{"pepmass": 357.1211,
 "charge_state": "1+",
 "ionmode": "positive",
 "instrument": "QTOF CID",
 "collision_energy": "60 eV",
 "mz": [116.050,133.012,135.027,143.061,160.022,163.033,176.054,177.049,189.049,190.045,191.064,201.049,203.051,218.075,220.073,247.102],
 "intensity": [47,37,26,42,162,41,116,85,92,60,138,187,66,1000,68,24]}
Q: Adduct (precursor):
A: [M+H]+
Q: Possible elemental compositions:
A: C18H20N4S2 (+2.5 ppm), C9H17F5N4O5 (+5.4 ppm), C13H18FN6O3P (-6.7 ppm); 102 CHNOPSFCl formulas within 10 ppm
Q: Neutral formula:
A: C18H20N4S2
Q: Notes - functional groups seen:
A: tertiary amine; thiophene; pyrimidine
Q: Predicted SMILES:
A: Nc1nc(CN2CCc3sccc3C2)nc2sc3c(c12)CCCC3
